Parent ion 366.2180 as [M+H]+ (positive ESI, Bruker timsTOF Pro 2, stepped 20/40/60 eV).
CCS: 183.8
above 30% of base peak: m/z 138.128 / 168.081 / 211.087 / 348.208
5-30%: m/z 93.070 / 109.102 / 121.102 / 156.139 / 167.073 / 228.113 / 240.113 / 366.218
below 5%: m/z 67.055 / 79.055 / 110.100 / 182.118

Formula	C22H27N3O2
Groups	alcohol, urea, benzene ring, pyridine, piperidine
Smiles	O=C(NCc1cccc(-c2ccccn2)c1)N1CCC2(O)CCCCC2C1
